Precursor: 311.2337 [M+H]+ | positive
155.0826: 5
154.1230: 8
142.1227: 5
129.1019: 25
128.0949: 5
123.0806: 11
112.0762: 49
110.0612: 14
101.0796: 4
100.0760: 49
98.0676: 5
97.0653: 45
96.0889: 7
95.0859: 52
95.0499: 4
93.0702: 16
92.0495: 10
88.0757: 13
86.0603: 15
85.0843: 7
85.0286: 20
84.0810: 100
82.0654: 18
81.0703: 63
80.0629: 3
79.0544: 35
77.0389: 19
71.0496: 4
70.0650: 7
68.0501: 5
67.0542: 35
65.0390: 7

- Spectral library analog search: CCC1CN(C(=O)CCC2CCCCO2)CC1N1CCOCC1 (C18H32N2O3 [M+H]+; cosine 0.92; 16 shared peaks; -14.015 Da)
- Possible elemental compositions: C10H30N8OS (+0.3 ppm), C14H31FN2O4 (-1.2 ppm), C17H30N2O3 (+2.5 ppm), C17H33ClF2 (+8.2 ppm); 11 CHNOPSFCl formulas within 10 ppm
- Chemical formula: C17H30N2O3
- Deduce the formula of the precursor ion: C17H31N2O3+
- Structure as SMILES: CC1CN(C(=O)CCC2CCCCO2)CC1N1CCOCC1
- Putative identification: 1-[3-methyl-4-(morpholin-4-yl)pyrrolidin-1-yl]-3-(oxan-2-yl)propan-1-one
- Which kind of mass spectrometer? Bruker timsTOF Pro 2
- Energy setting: 60 eV
- CCS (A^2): 180.4
